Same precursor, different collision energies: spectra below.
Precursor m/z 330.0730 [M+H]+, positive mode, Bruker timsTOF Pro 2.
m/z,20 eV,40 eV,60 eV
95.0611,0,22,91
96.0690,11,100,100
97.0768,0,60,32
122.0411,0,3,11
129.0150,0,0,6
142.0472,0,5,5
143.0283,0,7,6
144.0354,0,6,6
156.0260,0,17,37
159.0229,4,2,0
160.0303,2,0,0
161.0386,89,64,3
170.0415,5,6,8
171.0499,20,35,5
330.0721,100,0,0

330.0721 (C13H14F2N3O3S+) is most intense at low collision energy but is overtaken by 96.0690 (C5H8N2+) at high collision energy.
Question: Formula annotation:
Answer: C13H13F2N3O3S
Question: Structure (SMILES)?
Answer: C1COc2c(ccc(F)c2F)N1S(=O)(=O)c1cnn(C)c1C
